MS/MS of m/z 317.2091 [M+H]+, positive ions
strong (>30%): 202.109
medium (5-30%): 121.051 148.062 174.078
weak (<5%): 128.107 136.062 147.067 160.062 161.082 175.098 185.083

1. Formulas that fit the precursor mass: C16H24N6O (+2.1 ppm), C16H32N2S2 (+3.6 ppm), C21H26F2 (+5.0 ppm), C15H28N2O5 (+6.3 ppm), C20H28O3 (-6.4 ppm); 16 CHNOPSFCl formulas within 10 ppm
2. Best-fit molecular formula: C16H24N6O
3. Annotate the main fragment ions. 202.109 C10H12N5+, 174.078 C8H8N5+, 160.062 C7H6N5+, 148.062 C6H6N5+, 121.051 C5H5N4+
4. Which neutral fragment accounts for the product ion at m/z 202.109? C6H13NO
5. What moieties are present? tertiary amine; morpholine; pyrrolidine
6. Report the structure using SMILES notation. CC1CN(CC2CCCN2c2nccn3cnnc23)CC(C)O1
7. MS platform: Bruker timsTOF Pro 2
8. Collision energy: 40 eV
9. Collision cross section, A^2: 172.2
